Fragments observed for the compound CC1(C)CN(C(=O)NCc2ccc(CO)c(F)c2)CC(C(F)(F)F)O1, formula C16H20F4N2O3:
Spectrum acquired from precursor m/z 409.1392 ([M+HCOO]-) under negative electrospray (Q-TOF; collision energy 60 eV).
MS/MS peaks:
S, 30-100%: 112.0766. M, 5-30%: 68.9949 84.0252 94.0651 97.0524 124.0573 125.0402 142.0298. W, 0-5%: 79.0005 107.0377 134.0228 150.0360.
Collision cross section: 199.9
